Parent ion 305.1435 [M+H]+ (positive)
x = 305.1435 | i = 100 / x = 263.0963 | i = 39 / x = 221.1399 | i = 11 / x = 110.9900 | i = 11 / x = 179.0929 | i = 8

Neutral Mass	304.1358
Formula	C15H20N4OS
Fragments	263.0963 C12H15N4OS+, 221.1399 C11H17N4O+, 179.0929 C8H11N4O+, 110.9900 C5H3OS+
Name	4-[4-(PROPAN-2-YL)-4H-1,2,4-TRIAZOL-3-YL]-1-(THIOPHENE-2-CARBONYL)PIPERIDINE
Smiles	CC(C)n1cnnc1C1CCN(C(=O)c2cccs2)CC1
Instrument	Orbitrap ID-X
Collision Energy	NCE 20
